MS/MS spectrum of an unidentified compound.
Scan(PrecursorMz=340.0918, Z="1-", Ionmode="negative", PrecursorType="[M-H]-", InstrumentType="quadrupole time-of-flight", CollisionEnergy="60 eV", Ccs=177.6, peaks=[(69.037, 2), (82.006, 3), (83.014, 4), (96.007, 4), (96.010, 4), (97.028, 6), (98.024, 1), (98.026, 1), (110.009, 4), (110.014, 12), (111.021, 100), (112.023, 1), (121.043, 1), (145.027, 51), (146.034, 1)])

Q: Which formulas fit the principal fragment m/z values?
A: 145.027 C7H4F3-
Q: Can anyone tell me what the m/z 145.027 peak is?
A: C7H4F3-
Q: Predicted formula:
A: C15H14F3N3O3
Q: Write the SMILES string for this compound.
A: CC(NC(=O)Cn1[nH]c(=O)ccc1=O)c1ccc(C(F)(F)F)cc1
